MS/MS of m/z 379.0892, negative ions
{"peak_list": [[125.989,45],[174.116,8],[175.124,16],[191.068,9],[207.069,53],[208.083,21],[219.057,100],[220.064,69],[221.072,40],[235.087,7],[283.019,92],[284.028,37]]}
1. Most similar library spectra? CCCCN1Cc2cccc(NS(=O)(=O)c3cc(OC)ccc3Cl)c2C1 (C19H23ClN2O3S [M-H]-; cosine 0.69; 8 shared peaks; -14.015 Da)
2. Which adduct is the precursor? [M-H]-
3. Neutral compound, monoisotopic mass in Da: 380.0961
4. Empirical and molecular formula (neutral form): C18H21ClN2O3S
5. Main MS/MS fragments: 175.124 C11H15N2-; 174.116 C11H14N2-
6. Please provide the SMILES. CCCN1Cc2cccc(NS(=O)(=O)c3cc(OC)ccc3Cl)c2C1
7. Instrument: Bruker timsTOF Pro 2
8. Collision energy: 60 eV
9. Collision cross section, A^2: 188.1
